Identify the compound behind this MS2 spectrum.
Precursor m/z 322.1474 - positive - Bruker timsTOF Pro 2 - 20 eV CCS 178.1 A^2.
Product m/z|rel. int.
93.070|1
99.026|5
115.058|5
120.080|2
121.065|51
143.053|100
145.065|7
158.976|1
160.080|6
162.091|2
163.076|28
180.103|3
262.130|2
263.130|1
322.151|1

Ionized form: [M+H]+
Formula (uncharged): C17H23NO3S
Inferred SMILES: Cc1ccccc1C(CC(=O)O)NC(=O)CC1CCSCC1
